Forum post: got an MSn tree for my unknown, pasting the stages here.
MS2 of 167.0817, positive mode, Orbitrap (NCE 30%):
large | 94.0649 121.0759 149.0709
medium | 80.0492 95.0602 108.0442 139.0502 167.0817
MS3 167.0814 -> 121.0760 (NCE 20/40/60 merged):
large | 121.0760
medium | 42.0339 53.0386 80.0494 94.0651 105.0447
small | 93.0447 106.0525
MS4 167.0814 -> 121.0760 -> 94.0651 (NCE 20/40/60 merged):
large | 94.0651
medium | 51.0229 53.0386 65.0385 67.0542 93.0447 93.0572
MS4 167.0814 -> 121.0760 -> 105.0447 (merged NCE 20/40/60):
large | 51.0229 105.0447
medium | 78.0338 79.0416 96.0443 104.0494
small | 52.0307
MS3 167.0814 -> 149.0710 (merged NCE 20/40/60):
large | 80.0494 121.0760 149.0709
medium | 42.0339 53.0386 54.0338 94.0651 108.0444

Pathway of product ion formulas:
C8H11N2O2+ -(CH2O2)-> C7H9N2+ -(CHN)-> C6H8N+
C8H11N2O2+ -(CH2O2)-> C7H9N2+ -(CH4)-> C6H5N2+
C8H11N2O2+ -(H2O)-> C8H9N2O+
{"adduct": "[M+H]+", "formula": "C8H10N2O2", "smiles": "Cn1cc(C(=O)O)c(C2CC2)n1"}
